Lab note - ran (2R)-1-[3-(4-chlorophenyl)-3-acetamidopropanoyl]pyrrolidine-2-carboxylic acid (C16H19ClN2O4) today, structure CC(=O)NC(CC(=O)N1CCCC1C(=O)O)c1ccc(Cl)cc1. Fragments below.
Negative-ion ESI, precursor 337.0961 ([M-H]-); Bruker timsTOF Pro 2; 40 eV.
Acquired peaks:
| m/z | rel. int. |
|---|---|
| 206.0743 | 83 |
| 114.0566 | 999 |
| 112.0767 | 58 |
| 111.0004 | 46 |
CCS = 178.9
